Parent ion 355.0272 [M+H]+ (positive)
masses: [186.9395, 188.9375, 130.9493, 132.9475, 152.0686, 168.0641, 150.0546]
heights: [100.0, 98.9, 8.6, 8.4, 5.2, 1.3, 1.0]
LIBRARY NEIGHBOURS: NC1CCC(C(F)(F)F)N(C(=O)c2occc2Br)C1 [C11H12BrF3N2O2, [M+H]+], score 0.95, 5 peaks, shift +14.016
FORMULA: C12H14BrF3N2O2
FRAGMENTS: 186.9395 C6H4BrO2+, 152.0686 C6H9F3N+, 130.9493 C4H4Br+
SMILES: C1C(N)CCC(C(F)(F)F)N1C(=O)c1oc(Br)cc1C
INSTRUMENT: Bruker timsTOF Pro 2
COLLISION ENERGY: 40 eV
CCS: 165.1
